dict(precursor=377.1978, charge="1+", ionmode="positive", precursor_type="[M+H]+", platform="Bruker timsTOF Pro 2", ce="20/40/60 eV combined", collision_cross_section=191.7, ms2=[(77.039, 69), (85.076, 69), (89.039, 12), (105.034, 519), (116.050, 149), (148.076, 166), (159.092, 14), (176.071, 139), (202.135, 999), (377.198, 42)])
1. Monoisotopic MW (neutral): 376.1899
2. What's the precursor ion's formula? C22H25N4O2+
3. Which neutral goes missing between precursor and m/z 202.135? C10H9NO2
4. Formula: C22H24N4O2
5. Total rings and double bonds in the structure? 13
6. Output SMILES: CC(NC(=O)c1ccccc1)C(=O)N1CCN(Cc2ccc(C#N)cc2)CC1
